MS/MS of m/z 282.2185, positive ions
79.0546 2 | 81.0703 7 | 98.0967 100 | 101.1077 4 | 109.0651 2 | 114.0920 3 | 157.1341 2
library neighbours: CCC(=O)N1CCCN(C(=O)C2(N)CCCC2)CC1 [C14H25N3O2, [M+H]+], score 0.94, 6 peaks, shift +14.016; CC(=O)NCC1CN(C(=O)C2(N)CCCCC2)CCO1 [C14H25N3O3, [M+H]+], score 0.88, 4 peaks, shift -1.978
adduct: [M+H]+
formula: C15H27N3O2
fragments: 114.0920 C6H12NO+, 101.1077 C5H13N2+, 98.0967 C6H12N+, 81.0703 C6H9+
smiles: C(=O)(N1CCCN(C(=O)CC)CC1)C1(N)CCCCC1
instrument: Bruker timsTOF Pro 2
collision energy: 40 eV
ccs: 162.1
